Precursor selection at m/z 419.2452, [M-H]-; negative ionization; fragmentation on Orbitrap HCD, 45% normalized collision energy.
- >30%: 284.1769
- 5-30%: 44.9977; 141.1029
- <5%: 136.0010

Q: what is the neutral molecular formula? C25H32N4O2. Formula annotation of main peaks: 284.1769 C17H22N3O-; 141.1029 C7H13N2O-. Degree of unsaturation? 12. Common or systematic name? N-[2-(1H-indol-3-yl)ethyl]-2-[1-(3,4,5-trimethyl-1H-pyrrole-2-carbonyl)piperidin-4-yl]acetamide. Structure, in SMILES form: Cc1[nH]c(C(=O)N2CCC(CC(=O)NCCc3c[nH]c4ccccc34)CC2)c(C)c1C.
